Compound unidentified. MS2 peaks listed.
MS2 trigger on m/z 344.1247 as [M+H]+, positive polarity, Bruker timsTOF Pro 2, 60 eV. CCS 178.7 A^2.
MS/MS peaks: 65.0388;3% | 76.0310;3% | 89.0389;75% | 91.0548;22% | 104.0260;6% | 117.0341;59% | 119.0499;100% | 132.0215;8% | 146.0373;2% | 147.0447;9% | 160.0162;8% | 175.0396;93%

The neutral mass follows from [M+H]+ as 344.1247 - 1.0073 = 343.1174 Da.
Candidates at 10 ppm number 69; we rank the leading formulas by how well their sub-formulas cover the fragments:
C10H17N9O3S -0.2 ppm, 100%
C14H18FN3O6 -1.6 ppm, 100%
C17H17N3O5 +1.8 ppm, 100%
C15H22NO6P -3.1 ppm, 100%
C12H18ClN7O3 +4.3 ppm, 100%
Equal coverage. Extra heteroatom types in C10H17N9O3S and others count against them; C17H17N3O5 stands (+1.8 ppm, RDBE 11).
Fragment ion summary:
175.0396 C10H7O3+, loss of C7H11N3O2
119.0499 C8H7O+, loss of C9H11N3O4
117.0341 C8H5O+, loss of C9H13N3O4
91.0548 C7H7+, loss of C10H11N3O5
89.0389 C7H5+, loss of C10H13N3O5
Which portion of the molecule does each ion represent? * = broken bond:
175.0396 *C(=O)c1cc2cccc(OC)c2o1
119.0499 *c1cc2cccc(*)c2o1
117.0341 *c1cc2cccc(*)c2o1
It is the C17H17N3O5 compound drawn as COc1cccc2cc(C(=O)N3CCOCC3c3nnc(C)o3)oc12.
